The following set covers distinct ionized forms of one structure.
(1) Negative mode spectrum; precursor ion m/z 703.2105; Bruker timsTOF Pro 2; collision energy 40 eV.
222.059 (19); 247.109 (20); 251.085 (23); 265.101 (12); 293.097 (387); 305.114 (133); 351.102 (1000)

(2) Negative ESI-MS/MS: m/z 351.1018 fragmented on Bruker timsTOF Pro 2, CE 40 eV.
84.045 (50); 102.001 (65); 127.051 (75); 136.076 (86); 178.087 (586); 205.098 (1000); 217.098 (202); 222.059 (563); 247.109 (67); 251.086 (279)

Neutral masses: 352.1089 from 703.2105 as [2M-H]-; 352.1091 from 351.1018 as [M-H]-.
Determine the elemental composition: C16H20N2O5S. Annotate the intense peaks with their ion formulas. from the [M-H]- precursor, 251.086 C12H15N2O2S-, 222.059 C11H12NO2S-, 217.098 C12H13N2O2-, 205.098 C11H13N2O2-, 178.087 C10H12NO2-. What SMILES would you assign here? CC(=O)N1CSCC1C(=O)NCCc1ccc(OCC(=O)O)cc1.
